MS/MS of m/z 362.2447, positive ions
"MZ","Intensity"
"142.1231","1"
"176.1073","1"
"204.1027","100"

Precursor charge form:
[M+H]+
Mass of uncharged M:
361.2365
Formulas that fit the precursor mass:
C20H31N3O3 (+2.4 ppm), C19H36ClNO3 (-2.6 ppm), C10H29F2N9O3 (+3.5 ppm), C18H28FN7 (-4.4 ppm), C20H31F4N (-5.1 ppm); 21 CHNOPSFCl formulas within 10 ppm
Molecular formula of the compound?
C20H31N3O3
Determine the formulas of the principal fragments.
204.1027 C12H14NO2+
Compound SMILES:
COCCN1CCC(NC(=O)c2ccc(N3CCOCC3)c(C)c2)CC1
Instrument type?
Bruker timsTOF Pro 2
Energy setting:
40 eV
CCS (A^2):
198.7
